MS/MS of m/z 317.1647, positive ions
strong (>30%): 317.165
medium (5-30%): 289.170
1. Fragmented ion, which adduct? [M+H]+
2. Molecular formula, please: C21H20N2O
3. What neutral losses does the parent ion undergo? CO (carbon monoxide) to 289.170
4. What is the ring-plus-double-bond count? 13
5. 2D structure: C1(NC(=O)c2cc(-c3ccc(C)cc3C)nc3ccccc23)CC1
6. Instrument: Orbitrap ID-X
7. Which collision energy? NCE 20
